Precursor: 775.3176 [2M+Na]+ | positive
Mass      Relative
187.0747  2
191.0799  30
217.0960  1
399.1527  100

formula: C19H24N2O6
smiles: COc1ccc(C(CC(=O)O)NC(=O)c2cc(C(C)(C)C)on2)c(OC)c1
name: 3-[(5-tert-butyl-1,2-oxazol-3-yl)formamido]-3-(2,4-dimethoxyphenyl)propanoic acid
instrument: Bruker timsTOF Pro 2
collision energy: 40 eV
ccs: 291.1
